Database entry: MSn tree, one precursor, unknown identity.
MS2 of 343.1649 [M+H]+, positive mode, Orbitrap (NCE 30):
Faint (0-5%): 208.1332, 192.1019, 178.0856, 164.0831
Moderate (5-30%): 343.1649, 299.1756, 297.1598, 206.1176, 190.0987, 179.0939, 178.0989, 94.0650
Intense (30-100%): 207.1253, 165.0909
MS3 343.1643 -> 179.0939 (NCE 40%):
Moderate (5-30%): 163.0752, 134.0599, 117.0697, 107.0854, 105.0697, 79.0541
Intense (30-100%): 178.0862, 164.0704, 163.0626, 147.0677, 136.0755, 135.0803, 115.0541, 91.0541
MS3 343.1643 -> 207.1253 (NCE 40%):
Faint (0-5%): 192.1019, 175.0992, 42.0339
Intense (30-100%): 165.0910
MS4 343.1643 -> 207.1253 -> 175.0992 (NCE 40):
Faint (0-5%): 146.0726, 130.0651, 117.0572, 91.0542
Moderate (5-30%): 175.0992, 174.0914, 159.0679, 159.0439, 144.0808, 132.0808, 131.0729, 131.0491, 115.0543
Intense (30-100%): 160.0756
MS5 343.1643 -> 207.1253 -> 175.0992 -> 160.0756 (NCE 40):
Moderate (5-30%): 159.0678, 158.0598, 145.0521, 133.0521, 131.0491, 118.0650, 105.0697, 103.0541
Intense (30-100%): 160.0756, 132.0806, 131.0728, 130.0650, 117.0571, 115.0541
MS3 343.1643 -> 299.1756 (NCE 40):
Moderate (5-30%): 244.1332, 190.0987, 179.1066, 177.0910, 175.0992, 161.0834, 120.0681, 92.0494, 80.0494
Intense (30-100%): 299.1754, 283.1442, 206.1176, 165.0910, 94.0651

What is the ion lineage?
C19H23N2O4+ -(C9H10NO2)-> C10H13NO2+
C19H23N2O4+ -(C7H6NO2)-> C12H17NO2+ -(CH4O)-> C11H13NO+ -(CH3)-> C10H10NO+
C19H23N2O4+ -(CO2)-> C18H23N2O2+
Q: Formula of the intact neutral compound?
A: C19H22N2O4
Q: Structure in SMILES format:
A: COc1cc2c(cc1OC)CCN(C(C(=O)O)c1cccnc1)CC2
Q: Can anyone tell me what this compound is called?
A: 2-(7,8-dimethoxy-2,3,4,5-tetrahydro-1H-3-benzazepin-3-yl)-2-(pyridin-3-yl)acetic acid
